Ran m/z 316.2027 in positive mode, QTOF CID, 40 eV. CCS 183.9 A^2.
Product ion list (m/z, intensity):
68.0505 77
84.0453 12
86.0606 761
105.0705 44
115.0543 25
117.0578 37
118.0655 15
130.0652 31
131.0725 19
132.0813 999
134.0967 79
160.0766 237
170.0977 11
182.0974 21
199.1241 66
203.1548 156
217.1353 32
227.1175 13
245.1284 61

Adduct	[M+H]+
Candidate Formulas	C18H25N3O2 (+2.4 ppm), C16H30NO3P (-2.9 ppm), C15H29N3O2S (-8.3 ppm), C15H26F5N (-9.9 ppm); 18 CHNOPSFCl formulas within 10 ppm
Formula	C18H25N3O2
Fragments	203.1548 C13H19N2+, 160.0766 C10H10NO+, 134.0967 C9H12N+, 132.0813 C9H10N+, 86.0606 C4H8NO+
Smiles	O=C(C1CC(O)CN1)N1CCc2c(CN3CCCC3)cccc21
